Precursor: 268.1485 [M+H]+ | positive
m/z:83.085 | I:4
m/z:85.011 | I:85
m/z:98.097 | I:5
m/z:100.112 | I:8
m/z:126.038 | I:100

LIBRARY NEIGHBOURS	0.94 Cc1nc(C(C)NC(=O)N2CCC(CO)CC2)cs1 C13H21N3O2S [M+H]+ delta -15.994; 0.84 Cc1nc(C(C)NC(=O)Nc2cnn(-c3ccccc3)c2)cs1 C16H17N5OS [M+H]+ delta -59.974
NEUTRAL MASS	267.1405
FORMULA	C13H21N3OS
SMILES	Cc1nc(C(C)NC(=O)N2CCCCCC2)cs1
INSTRUMENT	Bruker timsTOF Pro 2
COLLISION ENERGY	60 eV
CCS	162.2
